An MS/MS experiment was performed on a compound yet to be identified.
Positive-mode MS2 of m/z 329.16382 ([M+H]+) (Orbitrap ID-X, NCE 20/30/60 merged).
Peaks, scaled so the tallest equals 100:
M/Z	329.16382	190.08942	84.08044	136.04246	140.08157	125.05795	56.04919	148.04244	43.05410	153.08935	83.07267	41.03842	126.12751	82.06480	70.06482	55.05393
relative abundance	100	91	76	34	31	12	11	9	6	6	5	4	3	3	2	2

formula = C14H24N4O3S
smiles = C1C(Oc2nccnc2N(C)C)CCCN1S(=O)(=O)CCC
